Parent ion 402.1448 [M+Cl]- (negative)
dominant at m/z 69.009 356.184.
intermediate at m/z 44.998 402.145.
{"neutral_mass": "367.1757", "candidate_formulas": "C18H21N7O2 (-0.7 ppm), C15H25ClF3N5 (+0.9 ppm), C23H26FNS (-4.4 ppm), C11H26FN9S2 (+4.7 ppm); 29 CHNOPSFCl formulas within 5 ppm", "formula": "C18H21N7O2", "smiles": "O=C(NCC1CCCN(Cc2ncon2)C1)c1cccc(-n2cncn2)c1", "instrument": "Orbitrap ID-X", "collision_energy": "15% (normalized)"}
